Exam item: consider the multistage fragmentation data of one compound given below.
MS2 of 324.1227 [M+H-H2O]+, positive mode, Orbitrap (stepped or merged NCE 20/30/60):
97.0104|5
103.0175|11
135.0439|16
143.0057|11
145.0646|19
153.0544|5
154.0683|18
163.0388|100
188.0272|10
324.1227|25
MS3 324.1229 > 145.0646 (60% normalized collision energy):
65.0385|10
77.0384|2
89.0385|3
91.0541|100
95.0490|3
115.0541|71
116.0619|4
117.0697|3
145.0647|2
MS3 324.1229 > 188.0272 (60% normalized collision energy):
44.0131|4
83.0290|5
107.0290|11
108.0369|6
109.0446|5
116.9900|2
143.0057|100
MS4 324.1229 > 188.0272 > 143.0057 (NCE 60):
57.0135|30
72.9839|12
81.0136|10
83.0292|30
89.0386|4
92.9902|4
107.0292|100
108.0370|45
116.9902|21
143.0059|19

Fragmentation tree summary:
C19H18NO4+ -(C9H9NO3)-> C10H9O+
1. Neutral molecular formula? C19H19NO5
2. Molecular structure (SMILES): c1(C(=O)OC)ccc(C(=O)NCC2(O)CCOc3ccccc32)cc1
